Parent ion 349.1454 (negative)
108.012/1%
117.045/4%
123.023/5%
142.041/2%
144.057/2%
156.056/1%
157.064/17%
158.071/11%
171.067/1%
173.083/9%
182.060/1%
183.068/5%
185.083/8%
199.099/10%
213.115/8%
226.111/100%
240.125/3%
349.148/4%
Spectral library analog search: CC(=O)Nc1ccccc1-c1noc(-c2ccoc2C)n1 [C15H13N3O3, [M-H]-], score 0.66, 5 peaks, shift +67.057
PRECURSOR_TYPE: [M-H]-
What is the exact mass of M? 350.1525
What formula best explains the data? C15H22N6O2S
Which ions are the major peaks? 240.125 C13H14N5-; 226.111 C12H12N5-; 213.115 C12H13N4-; 199.099 C11H11N4-; 185.083 C10H9N4-; 183.068 C10H7N4-; 123.023 C2H7N2O2S-
Suggested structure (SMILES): CN(C)S(=O)(=O)N1CCN(Cc2nc(N)c3ccccc3n2)CC1
Which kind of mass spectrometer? Bruker timsTOF Pro 2
Collision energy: 40 eV
CCS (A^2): 175.3
